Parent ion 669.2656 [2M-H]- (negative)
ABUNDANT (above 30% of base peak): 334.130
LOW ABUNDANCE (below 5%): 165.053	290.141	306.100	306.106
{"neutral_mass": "335.1369", "formula": "C17H21NO6", "smiles": "N(C(=O)c1cc(OC)c2c(c1)OCCO2)C1CCC(C(=O)O)CC1", "name": "4-(8-methoxy-2,3-dihydro-1,4-benzodioxine-6-amido)cyclohexane-1-carboxylic acid", "instrument": "Bruker timsTOF Pro 2", "collision_energy": "stepped 20/40/60 eV", "ccs": "249.1"}
